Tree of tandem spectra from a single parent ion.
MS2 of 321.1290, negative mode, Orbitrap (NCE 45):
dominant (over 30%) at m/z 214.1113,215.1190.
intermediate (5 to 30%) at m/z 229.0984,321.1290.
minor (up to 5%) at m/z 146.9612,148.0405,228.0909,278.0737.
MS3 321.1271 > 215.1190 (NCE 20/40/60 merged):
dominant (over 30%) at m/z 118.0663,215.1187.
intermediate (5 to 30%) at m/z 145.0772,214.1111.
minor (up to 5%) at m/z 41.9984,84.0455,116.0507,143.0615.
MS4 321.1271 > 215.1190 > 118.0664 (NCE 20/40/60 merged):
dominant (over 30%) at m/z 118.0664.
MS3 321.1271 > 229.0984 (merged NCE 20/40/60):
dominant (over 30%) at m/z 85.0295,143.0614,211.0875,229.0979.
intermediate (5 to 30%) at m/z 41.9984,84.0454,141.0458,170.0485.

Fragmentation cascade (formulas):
C16H21N2O3S- -(C3H6O2S)-> C13H15N2O- -(C5H7NO)-> C8H8N-
What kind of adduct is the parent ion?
[M-H]-
Give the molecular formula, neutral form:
C16H22N2O3S
Write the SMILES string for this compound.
CC(C)S(=O)(=O)Nc1ccc2c(c1)CN(C(=O)C1CC1)CC2
